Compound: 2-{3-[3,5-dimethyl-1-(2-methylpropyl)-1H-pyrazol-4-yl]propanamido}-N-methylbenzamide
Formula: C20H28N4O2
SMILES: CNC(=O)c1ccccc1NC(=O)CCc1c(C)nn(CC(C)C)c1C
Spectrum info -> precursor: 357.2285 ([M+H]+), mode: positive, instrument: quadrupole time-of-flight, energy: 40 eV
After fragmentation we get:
109.077 <46> <C6H9N2+>; 120.045 <19> <C7H6NO+>; 151.087 <4> <C8H11N2O+>; 165.139 <100> <C10H17N2+>; 207.150 <7> <C12H19N2O+>
CCS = 182.7
